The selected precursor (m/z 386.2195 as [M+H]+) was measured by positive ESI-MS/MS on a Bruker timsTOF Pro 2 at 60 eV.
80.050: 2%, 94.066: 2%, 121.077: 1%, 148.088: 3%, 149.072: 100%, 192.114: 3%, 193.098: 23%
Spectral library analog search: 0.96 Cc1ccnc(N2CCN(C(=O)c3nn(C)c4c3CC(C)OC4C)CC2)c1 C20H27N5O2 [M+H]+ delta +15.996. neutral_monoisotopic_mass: 385.2114. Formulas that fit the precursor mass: C20H27N5O3 (+2.2 ppm), C14H28N9O2P (+4.8 ppm), C17H31N5O3S (-6.6 ppm); 52 CHNOPSFCl formulas within 10 ppm. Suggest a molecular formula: C20H27N5O3. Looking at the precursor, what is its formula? C20H28N5O3+. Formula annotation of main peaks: 193.098 C10H13N2O2+; 149.072 C8H9N2O+; 148.088 C8H10N3+. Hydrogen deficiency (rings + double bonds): 10. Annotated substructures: amide; methoxy; pyridine; piperazine; pyrazole. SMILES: c12c(c(C(=O)N3CCN(c4ccc(OC)cn4)CC3)nn1C)CC(C)OC2C.
